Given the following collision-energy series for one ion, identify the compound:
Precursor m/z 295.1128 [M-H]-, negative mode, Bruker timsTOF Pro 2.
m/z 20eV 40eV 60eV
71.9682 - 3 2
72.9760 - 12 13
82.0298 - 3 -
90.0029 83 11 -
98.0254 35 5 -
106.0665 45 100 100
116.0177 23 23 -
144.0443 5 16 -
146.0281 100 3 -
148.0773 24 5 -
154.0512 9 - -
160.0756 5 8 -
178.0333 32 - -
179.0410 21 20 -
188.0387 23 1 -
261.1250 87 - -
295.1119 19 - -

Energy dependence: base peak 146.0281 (C5H8NO2S-) at low CE -> 106.0665 (C7H8N-) at high CE.
formula: C14H20N2O3S
smiles: Cc1ccc(NC(=O)CSCC(=O)NCCCO)cc1
name: N-(3-hydroxypropyl)-2-({[(4-methylphenyl)carbamoyl]methyl}sulfanyl)acetamide
